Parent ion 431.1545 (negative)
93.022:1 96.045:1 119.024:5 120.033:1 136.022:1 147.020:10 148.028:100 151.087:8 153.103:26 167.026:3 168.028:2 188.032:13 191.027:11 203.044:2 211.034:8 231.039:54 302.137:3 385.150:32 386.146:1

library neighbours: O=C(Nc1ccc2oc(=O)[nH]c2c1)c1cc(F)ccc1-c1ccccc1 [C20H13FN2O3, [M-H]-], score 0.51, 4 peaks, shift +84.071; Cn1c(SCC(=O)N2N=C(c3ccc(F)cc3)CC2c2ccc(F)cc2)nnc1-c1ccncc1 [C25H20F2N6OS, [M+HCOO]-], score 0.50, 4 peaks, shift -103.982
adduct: [M+HCOO]-
candidate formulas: C17H21F3N4O3 (-0.7 ppm), C14H25ClF2N4O4 (+7.9 ppm), C10H24F2N10S2 (-8.3 ppm), C12H22N10O3S (-8.8 ppm); 108 CHNOPSFCl formulas within 10 ppm
formula: C17H21F3N4O3
neutral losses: CH2O2 (formic acid from the adduct) to 385.150
smiles: O=C1CC2(CCN(C(=O)NCc3cccc(OCC(F)(F)F)n3)CC2)CN1
name: 3-oxo-N-{[6-(2,2,2-trifluoroethoxy)pyridin-2-yl]methyl}-2,8-diazaspiro[4.5]decane-8-carboxamide
instrument: Bruker timsTOF Pro 2
collision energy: 40 eV
ccs: 204.8
